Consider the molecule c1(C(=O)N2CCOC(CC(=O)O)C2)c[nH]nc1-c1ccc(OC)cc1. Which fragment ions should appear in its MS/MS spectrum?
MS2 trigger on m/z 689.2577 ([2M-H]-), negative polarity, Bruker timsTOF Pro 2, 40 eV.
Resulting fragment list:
           Ion m/z relative abundance         Annotation
--------------------------------------------------------
          217.0603                 17
          217.0662                  4
          300.1370                 15        C16H18N3O3-
          344.1259                100        C17H18N3O5-
CCS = 258.3
